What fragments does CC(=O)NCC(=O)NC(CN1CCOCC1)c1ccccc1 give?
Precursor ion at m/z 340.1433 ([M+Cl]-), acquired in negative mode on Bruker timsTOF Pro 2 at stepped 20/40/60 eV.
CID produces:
{"mz": [144.045, 175.088, 262.158, 295.099, 295.131, 304.165, 340.142],
 "intensity": [22, 26, 10, 12, 10, 46, 100],
 "ion": ["C9H6NO-", "C10H11N2O-", "", "", "", "C16H22N3O3-", ""]}
Collision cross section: 192.8
